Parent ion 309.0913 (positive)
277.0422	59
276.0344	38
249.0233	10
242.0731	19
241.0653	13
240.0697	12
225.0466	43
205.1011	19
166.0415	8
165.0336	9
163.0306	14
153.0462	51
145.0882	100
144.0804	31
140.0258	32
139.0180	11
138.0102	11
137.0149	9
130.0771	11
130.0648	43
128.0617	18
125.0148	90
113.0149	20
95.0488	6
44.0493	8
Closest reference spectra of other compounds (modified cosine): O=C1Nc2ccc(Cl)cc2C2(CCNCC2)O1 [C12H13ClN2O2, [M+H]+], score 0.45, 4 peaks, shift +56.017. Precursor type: [M+H]+. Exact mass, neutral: 308.0847. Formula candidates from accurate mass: C14H14ClFN4O (0.0 ppm), C6H16Cl2F2N8 (-0.9 ppm), C16H18Cl2N2 (-2.2 ppm), C13H21ClO4S (-2.9 ppm); 31 CHNOPSFCl formulas within 5 ppm. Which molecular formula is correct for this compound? C16H18Cl2N2. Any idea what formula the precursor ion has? C16H19Cl2N2+. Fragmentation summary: 277.0422 C15H13Cl2N+; 276.0344 C15H12Cl2N+; 242.0731 C15H13ClN+; 145.0882 C10H11N+; 144.0804 C10H10N+; 140.0258 C7H7ClN+; 125.0148 C7H6Cl+; 113.0149 C6H6Cl+. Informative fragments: 125.0148 = chlorobenzyl. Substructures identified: primary amine; benzene ring; aryl chloride. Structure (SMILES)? CC(N)(c1ccc(Cl)cc1)C(C)(N)c1ccc(Cl)cc1. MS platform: Orbitrap ID-X. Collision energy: NCE 60.
